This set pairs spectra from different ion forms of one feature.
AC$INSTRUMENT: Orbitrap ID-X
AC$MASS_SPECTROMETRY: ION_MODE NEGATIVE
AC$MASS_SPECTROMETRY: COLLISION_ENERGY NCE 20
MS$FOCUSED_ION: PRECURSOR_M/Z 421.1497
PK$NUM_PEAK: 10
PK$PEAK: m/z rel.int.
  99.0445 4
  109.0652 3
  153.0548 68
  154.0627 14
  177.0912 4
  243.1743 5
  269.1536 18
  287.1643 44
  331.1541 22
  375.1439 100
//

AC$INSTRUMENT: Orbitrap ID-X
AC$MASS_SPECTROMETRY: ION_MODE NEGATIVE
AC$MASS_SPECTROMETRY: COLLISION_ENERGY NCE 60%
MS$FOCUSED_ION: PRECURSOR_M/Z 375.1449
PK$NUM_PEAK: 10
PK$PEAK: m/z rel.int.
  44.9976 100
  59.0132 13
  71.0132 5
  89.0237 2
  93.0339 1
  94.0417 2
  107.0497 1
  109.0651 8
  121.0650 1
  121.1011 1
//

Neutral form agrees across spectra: 376.1515 from 421.1497 as [M+HCOO]-, 376.1522 from 375.1449 as [M-H]-.
FORMULA: C20H24O7
FRAGMENTS: from the [M+HCOO]- precursor, 375.1439 C20H23O7-, 331.1541 C19H23O5-, 287.1643 C18H23O3-, 269.1536 C18H21O2-, 153.0548 C8H9O3-
SMILES: CC(=CC=CC1(C)OC(=O)C23CC=C(C(=O)O)CCC2(O)C1CC3)C(=O)O
NAME: Demethoxydeacetoxypseudolaric acid b
